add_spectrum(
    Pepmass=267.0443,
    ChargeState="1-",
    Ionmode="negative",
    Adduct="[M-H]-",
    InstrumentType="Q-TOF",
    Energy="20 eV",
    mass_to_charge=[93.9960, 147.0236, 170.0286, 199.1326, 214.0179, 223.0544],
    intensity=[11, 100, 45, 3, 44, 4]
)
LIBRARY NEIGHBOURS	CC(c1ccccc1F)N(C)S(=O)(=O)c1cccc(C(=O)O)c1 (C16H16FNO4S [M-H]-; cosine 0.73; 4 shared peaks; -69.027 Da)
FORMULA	C11H12N2O4S
PRECURSOR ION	C11H11N2O4S-
FRAGMENTS	223.0544 C10H11N2O2S-; 214.0179 C8H8NO4S-; 170.0286 C7H8NO2S-; 147.0236 C4H7N2O2S-; 93.9960 CH4NO2S-
SMILES	CN(CCC#N)S(=O)(=O)c1cccc(C(=O)O)c1
NAME	3-[(2-cyanoethyl)(methyl)sulfamoyl]benzoic acid
